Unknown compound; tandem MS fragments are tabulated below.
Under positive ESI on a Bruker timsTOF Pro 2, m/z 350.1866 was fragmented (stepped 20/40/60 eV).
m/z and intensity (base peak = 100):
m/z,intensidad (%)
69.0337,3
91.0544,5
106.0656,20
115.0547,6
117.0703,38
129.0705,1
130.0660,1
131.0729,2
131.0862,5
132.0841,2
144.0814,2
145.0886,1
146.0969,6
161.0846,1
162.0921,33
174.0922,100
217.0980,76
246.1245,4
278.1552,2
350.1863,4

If [M+H]+ is correct, the neutral compound is 350.1866 - 1.0073 = 349.1793 Da.
Even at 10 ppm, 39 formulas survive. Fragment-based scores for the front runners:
C21H23N3O2 +0.8 ppm, 98%
C18H24FN3O3 -2.4 ppm, 98%
C9H26F2N7O3P -2.7 ppm, 74%
C16H24ClN7 +3.3 ppm, 73%
C18H27N3O2S -8.8 ppm, 98%
Parsimony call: C21H23N3O2 (+0.8 ppm, RDBE 12) beats C18H24FN3O3, which covers the fragments equally but needs more heteroatom kinds.
Reading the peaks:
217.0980 C12H13N2O2+, loss of C9H11N
174.0922 C11H12NO+, loss of C10H12N2O
162.0921 C10H12NO+, loss of C11H12N2O
117.0703 C9H9+, loss of C12H15N3O2
106.0656 C7H8N+, loss of C14H16N2O2
Proposed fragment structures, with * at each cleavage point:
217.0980 *C(=O)NCc1ccc(N2CCCC2=O)cc1
174.0922 *Cc1ccc(N2CCCC2=O)cc1
117.0703 *CCC(*)c1ccccc1
106.0656 *NCc1ccc(*)cc1
On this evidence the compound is N-{[4-(2-oxopyrrolidin-1-yl)phenyl]methyl}-2-phenylazetidine-1-carboxamide (C21H23N3O2), SMILES C(=O)(NCc1ccc(N2CCCC2=O)cc1)N1CCC1c1ccccc1.
This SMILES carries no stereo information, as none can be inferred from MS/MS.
